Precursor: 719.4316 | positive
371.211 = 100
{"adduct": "[2M+Na]+", "formula": "C20H29FN2O2", "fragments": "371.211 C20H29FN2NaO2+", "instrument": "Bruker timsTOF Pro 2", "collision_energy": "60 eV", "ccs": "262.5"}
